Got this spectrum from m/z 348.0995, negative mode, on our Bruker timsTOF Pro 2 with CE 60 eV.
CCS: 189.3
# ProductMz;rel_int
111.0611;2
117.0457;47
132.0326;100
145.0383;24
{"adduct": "[M-H]-", "neutral_mass": "349.1063", "candidate_formulas": "C11H17ClFN7O3 (+0.7 ppm), C19H15N3O4 (+1.5 ppm), C19H15F4NO (-6.3 ppm), C18H18F2NO2P (+7.0 ppm), C17H14F3N3O2 (+8.5 ppm); 86 CHNOPSFCl formulas within 10 ppm", "formula": "C19H15N3O4", "precursor_ion": "C19H14N3O4-", "fragments": "132.0326 C7H4N2O-, 117.0457 C7H5N2-", "groups": "amide, lactam, imide, benzene ring", "smiles": "O=C1CN(C(=O)c2ccc(N3C(=O)CCC3=O)cc2)c2ccccc2N1"}
